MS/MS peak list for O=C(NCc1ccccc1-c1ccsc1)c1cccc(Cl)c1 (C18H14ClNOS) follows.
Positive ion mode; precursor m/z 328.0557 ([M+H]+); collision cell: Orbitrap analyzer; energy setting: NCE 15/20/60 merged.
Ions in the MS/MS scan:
173.0419 | 100
129.0695 | 31
44.9792 | 19
138.9943 | 8
156.0209 | 7
172.0341 | 3
168.0209 | 2
